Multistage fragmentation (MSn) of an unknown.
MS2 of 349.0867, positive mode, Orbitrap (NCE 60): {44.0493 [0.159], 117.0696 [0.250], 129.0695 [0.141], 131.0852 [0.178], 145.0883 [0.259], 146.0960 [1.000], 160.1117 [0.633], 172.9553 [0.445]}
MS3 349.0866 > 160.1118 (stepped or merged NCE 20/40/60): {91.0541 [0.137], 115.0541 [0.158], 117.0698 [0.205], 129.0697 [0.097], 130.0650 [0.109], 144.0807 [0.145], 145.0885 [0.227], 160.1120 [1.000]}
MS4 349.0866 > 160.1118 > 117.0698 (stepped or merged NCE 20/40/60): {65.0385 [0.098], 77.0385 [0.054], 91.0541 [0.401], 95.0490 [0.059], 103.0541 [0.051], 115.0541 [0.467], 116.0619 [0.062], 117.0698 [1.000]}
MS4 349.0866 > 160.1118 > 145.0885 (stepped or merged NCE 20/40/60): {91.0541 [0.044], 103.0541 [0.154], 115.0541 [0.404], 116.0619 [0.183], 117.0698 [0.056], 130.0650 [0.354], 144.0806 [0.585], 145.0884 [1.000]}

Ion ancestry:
C18H19Cl2N2O+ -(C7H5Cl2NO)-> C11H14N+ -(C2H5N)-> C9H9+
C18H19Cl2N2O+ -(C7H5Cl2NO)-> C11H14N+ -(CH3)-> C10H11N+
{"adduct": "[M+H]+", "formula": "C18H18Cl2N2O", "name": "BPR1M97", "smiles": "c1ccc2c(c1)C(CNC(=O)c1ccc(Cl)c(Cl)c1)N(C)CC2"}
